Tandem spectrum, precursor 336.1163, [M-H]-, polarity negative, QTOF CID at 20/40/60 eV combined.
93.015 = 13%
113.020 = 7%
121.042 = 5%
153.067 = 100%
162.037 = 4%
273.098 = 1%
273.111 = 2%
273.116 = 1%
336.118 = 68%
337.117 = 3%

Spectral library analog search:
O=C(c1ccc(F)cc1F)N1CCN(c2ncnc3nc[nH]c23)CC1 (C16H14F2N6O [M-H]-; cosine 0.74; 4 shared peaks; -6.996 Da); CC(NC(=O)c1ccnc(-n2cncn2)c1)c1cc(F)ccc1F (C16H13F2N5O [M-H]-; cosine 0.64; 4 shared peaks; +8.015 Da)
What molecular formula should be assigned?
C16H17F2N3O3
Annotate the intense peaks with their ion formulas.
153.067 C7H9N2O2-, 113.020 C6H3F2-, 93.015 C6H2F-
Structure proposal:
COCCn1nc(C(=O)NC(C)c2cc(F)ccc2F)ccc1=O
